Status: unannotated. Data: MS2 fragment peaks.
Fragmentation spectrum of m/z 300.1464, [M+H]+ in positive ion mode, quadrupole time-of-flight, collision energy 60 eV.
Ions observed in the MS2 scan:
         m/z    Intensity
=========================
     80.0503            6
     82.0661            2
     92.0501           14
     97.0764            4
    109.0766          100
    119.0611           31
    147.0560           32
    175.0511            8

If [M+H]+ is correct, the neutral compound is 300.1464 - 1.0073 = 299.1391 Da.
Tolerance 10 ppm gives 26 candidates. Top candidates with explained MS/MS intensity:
C12H18FN5O3 -0.8 ppm, 100%
C13H22N3O3P -2.5 ppm, 100%
C15H17N5O2 +3.0 ppm, 100%
C10H18ClN9 +5.9 ppm, 100%
C12H21N5O2S -8.3 ppm, 96%
C10H18ClN9 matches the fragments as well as C15H17N5O2; still, the formula is C15H17N5O2 (+3.0 ppm, RDBE 10).
Formulas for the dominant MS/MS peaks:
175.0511 C9H7N2O2+, loss of C6H11N3
147.0560 C8H7N2O+, loss of C7H11N3O
119.0611 C7H7N2+, loss of C8H11N3O2
109.0766 C6H9N2+, loss of C9H9N3O2
97.0764 C5H9N2+, loss of C10H9N3O2
92.0501 C6H6N+, loss of C9H12N4O2
80.0503 C5H6N+, loss of C10H12N4O2
Everything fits Cc1c(CNC(=O)c2ccc3c(c2)[nH]c(=O)n3C)cnn1C, a C15H17N5O2 molecule.
